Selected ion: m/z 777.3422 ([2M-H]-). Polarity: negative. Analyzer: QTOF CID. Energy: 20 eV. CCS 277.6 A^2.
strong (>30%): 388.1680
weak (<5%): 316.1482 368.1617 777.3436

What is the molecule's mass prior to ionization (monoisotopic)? 389.1751. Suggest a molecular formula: C20H24FN3O4. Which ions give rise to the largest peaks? 388.1680 C20H23FN3O4-. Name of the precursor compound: 2-[4-(3-cyclohexyl-1-methyl-1H-pyrazole-4-amido)-2-fluorophenoxy]propanoic acid. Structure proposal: CC(Oc1ccc(NC(=O)c2cn(C)nc2C2CCCCC2)cc1F)C(=O)O.
